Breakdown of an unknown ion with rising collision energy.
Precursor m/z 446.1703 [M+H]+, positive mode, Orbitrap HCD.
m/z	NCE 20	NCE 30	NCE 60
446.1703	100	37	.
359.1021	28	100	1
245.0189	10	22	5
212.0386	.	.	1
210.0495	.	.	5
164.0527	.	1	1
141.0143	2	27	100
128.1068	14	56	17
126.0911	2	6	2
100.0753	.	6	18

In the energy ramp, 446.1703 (C23H26F2N3O2S+) starts as the base peak and 141.0143 (C7H3F2O+) ends as it.
FORMULA	C23H25F2N3O2S
SMILES	Cc1ccc(C)c2sc(N(CCCN3CCOCC3)C(=O)c3ccc(F)cc3F)nc12
